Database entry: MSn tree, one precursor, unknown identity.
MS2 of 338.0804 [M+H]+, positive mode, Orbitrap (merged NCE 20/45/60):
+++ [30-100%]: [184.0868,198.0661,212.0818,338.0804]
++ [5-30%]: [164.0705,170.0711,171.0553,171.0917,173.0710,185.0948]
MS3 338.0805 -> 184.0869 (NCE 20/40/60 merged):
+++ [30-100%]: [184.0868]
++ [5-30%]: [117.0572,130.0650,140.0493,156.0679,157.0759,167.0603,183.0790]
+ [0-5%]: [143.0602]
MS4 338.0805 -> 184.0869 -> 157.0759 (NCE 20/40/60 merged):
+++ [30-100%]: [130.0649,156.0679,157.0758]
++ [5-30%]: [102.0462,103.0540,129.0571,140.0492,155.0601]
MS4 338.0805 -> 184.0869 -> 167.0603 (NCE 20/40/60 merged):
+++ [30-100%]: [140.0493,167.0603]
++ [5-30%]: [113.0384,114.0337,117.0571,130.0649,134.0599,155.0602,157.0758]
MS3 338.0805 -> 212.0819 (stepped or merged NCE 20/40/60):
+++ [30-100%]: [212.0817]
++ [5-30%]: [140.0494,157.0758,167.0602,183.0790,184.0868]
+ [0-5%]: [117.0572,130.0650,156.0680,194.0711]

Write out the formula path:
C14H16N3O5S+ -(C3H6O5S)-> C11H10N3+ -(CHN)-> C10H9N2+
C14H16N3O5S+ -(C3H6O5S)-> C11H10N3+ -(H3N)-> C11H7N2+
C14H16N3O5S+ -(C2H6O4S)-> C12H10N3O+
- Formula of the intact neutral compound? C14H15N3O5S
- Name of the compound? 1-[3-(2-methanesulfonylpropanamido)phenyl]-1H-pyrazole-3-carboxylic acid
- Structural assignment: CC(C(=O)Nc1cccc(-n2ccc(C(=O)O)n2)c1)S(C)(=O)=O
